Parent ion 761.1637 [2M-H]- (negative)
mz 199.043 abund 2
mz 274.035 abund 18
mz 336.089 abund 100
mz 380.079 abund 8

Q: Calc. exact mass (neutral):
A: 381.0858
Q: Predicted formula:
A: C15H18F3NO5S
Q: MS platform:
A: Bruker timsTOF Pro 2
Q: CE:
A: 40 eV
Q: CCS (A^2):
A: 242.6
